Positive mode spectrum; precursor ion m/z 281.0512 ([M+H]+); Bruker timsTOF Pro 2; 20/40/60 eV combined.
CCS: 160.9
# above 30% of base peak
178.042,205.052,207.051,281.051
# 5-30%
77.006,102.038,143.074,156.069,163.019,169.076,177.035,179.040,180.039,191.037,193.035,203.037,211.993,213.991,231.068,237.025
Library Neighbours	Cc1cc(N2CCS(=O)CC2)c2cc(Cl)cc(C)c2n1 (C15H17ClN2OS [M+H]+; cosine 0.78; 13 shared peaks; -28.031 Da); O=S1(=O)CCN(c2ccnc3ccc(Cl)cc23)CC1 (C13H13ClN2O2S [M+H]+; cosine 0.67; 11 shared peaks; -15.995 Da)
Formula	C13H13ClN2OS
Fragments	237.025 C11H10ClN2S+; 205.052 C11H10ClN2+; 203.037 C11H8ClN2+; 191.037 C10H8ClN2+; 169.076 C11H9N2+; 156.069 C10H8N2+; 102.038 C4H8NS+; 77.006 C2H5OS+
Smiles	O=S1CCN(c2ccnc3ccc(Cl)cc23)CC1
Name	4-(6-chloroquinolin-4-yl)-1lambda4-thiomorpholin-1-one
